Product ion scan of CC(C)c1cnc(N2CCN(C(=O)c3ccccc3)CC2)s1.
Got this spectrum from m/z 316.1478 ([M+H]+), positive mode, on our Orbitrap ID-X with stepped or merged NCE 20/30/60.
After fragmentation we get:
msms:
  - [53.039, 2, "C4H5+"]
  - [77.039, 12, "C6H5+"]
  - [95.049, 33]
  - [105.033, 100, "C7H5O+"]
  - [148.075, 2, "C9H10NO+"]
  - [210.106, 3, "C10H16N3S+"]
  - [316.148, 67, "C17H22N3OS+"]
